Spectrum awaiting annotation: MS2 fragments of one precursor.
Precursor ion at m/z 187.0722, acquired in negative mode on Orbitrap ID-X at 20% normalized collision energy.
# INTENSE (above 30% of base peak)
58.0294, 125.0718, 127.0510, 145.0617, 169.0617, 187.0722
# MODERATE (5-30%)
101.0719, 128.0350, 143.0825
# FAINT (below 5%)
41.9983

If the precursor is [M-H]-, then M = 187.0722 + 1.0073 = 188.0795 Da.
Only C7H12N2O4 is consistent with the accurate mass at 5 ppm (-1.2 ppm, RDBE 3).
Reading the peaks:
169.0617 C7H9N2O3-, loss of water (H2O)
145.0617 C5H9N2O3-, loss of ketene (C2H2O)
143.0825 C6H11N2O2-, loss of carbon dioxide (CO2)
128.0350 C5H6NO3-, loss of C2H5NO
127.0510 C5H7N2O2-, loss of C2H4O2
125.0718 C6H9N2O-, loss of CH2O3
101.0719 C4H9N2O-, loss of C3H2O3
58.0294 C2H4NO-, loss of pyroglutamic acid (C5H7NO3)
41.9983 CNO-, loss of C6H11NO3; cyanate
Taken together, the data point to N-Acetyl-L-glutamine (C7H12N2O4; CC(=O)NC(CCC(N)=O)C(=O)O).
Stereochemical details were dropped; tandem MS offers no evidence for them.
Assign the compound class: Amino acids, peptides, and analogues
Taxa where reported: Caenorhabditis elegans
